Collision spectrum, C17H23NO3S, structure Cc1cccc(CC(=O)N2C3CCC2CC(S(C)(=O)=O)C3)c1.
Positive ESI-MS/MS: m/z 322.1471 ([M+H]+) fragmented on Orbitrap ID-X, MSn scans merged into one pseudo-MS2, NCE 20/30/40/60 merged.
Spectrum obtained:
strong (>30%): 110.096 190.090 322.148
medium (5-30%): 51.023 56.049 67.054 68.049 93.070 95.049 105.070 161.096
